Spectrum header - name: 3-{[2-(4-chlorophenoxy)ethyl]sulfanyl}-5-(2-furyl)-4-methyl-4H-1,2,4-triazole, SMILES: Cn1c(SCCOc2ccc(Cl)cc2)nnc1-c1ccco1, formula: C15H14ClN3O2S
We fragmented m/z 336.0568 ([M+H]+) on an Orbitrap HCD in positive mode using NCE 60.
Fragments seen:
91.054 | 0.67 C7H7+ / 94.028 | 0.26 / 108.044 | 0.97 / 120.057 | 0.15 / 127.031 | 0.20 C7H8Cl+
139.006 | 0.11 / 181.030 | 1.00 C7H7N3OS+ / 182.038 | 0.87 C7H8N3OS+
